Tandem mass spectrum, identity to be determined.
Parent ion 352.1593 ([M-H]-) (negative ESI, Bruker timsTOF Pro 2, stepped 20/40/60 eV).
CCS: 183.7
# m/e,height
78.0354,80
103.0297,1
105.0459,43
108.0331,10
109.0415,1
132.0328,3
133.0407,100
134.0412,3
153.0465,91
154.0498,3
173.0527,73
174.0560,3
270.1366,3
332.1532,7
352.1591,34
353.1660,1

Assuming [M-H]-, subtracting the adduct gives 352.1593 + 1.0073 = 353.1666 Da for the neutral.
The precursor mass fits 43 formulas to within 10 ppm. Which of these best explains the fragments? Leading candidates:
C16H21F2N5O2 +0.7 ppm, 100%
C17H25FN3O2P -0.8 ppm, 99%
C19H20FN5O +3.9 ppm, 99%
C16H21F2N5O2 was retained as the molecular formula: +0.7 ppm, RDBE 8, best fragment agreement.
Product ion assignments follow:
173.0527 C7H7F2N2O-, loss of C9H13N3O
153.0465 C7H6FN2O-, loss of C9H14FN3O
133.0407 C7H5N2O-, loss of C9H15F2N3O
105.0459 C6H5N2-, loss of C10H15F2N3O2
78.0354 C5H4N-, loss of C11H16F2N4O2
Substructure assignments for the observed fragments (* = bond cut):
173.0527 *Nc1cccnc1OCC(F)F
78.0354 *c1cccnc1*
Matched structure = 1-[2-(2,2-difluoroethoxy)pyridin-3-yl]-3-[2-(1,3,5-trimethyl-1H-pyrazol-4-yl)ethyl]urea, C16H21F2N5O2, Cc1nn(C)c(C)c1CCNC(=O)Nc1cccnc1OCC(F)F
